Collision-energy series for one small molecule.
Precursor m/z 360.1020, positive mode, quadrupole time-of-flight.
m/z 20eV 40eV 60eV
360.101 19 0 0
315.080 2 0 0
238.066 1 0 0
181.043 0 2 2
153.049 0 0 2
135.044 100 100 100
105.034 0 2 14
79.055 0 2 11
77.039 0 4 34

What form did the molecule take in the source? [M+H]+. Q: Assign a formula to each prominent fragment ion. 135.044 C8H7O2+, 105.034 C7H5O+, 79.055 C6H7+, 77.039 C6H5+. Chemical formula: C17H17N3O4S. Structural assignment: O=C(Cc1csc(N2CCCC2=O)n1)NCc1ccc2c(c1)OCO2.
